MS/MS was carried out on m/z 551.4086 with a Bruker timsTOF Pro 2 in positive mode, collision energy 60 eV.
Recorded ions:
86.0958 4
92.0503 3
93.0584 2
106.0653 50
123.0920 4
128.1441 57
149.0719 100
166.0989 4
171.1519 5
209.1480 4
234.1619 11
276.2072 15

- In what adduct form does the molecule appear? [2M+H]+
- Neutral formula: C16H25N3O
- Predicted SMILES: CC(C)N(CC1CCC1)C(=O)NCCc1cccnc1
- Name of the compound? 3-(cyclobutylmethyl)-3-(propan-2-yl)-1-[2-(pyridin-3-yl)ethyl]urea
